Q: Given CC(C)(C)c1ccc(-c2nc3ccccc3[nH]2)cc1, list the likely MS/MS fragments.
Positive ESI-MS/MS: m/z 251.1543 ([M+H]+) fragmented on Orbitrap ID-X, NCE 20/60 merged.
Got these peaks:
57.0699 3
194.0840 3
195.0918 5
221.1077 24
235.1233 42
236.1311 16
251.1543 100
